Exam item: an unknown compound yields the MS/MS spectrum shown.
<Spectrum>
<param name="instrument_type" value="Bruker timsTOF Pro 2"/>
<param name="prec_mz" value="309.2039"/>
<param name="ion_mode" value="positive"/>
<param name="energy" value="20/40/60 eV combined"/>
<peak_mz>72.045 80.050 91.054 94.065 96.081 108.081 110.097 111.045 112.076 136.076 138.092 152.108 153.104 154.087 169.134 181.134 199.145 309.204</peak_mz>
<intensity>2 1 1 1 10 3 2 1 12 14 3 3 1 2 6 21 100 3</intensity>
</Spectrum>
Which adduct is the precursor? [M+H]+
Label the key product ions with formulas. 199.145 C10H19N2O2+; 181.134 C10H17N2O+; 169.134 C9H17N2O+; 152.108 C9H14NO+; 136.076 C8H10NO+; 112.076 C6H10NO+; 108.081 C7H10N+; 96.081 C6H10N+
From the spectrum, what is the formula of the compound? C14H24N6O2
Ring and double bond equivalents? 6
Predicted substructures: amide, alcohol, tertiary amine, piperidine
Enter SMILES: CN(C)C(=O)CC1(O)CCCN(Cc2nnnn2C2CC2)C1
